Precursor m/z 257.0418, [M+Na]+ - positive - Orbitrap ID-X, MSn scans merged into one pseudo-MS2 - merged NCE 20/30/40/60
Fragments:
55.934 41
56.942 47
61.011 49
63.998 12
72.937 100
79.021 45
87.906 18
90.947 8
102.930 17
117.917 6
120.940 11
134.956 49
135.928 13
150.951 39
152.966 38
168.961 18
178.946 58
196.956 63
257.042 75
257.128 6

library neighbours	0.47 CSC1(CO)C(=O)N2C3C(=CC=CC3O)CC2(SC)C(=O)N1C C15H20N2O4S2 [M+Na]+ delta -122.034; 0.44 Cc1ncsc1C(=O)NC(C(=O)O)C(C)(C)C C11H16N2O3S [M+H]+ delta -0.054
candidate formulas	C12H10O5 (-1.0 ppm), C7H11ClN4O3 (+2.6 ppm), C6H11N4O4P (+3.4 ppm), C13H14S2 (-4.8 ppm); 9 CHNOPSFCl formulas within 5 ppm
formula	C12H10O5
